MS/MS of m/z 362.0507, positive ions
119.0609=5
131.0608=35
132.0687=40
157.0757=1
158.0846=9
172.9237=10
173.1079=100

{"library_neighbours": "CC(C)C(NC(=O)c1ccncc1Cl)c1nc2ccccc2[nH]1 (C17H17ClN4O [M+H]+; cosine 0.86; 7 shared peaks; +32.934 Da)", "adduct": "[M+H]+", "formula": "C16H16BrN3O2", "smiles": "CCCC(NC(=O)c1ccc(Br)o1)c1nc2ccccc2[nH]1", "instrument": "Bruker timsTOF Pro 2", "collision_energy": "40 eV", "ccs": "181.2"}
